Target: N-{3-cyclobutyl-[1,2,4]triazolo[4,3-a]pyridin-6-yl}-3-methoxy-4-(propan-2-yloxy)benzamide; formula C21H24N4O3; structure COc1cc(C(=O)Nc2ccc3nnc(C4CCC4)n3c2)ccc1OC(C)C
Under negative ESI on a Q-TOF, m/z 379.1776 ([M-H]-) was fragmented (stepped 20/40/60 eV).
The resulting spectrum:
- w (up to 5%): 79.019, 144.057 [C8H6N3-], 307.084 [C16H11N4O3-], 335.116 [C18H15N4O3-]
- m (5 to 30%): 105.023, 107.015, 293.069 [C15H9N4O3-], 308.090 [C16H12N4O3-], 321.100 [C17H13N4O3-], 336.124 [C18H16N4O3-], 351.147 [C19H19N4O3-]
- s (over 30%): 379.178 [C21H23N4O3-]
Collision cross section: 206.7
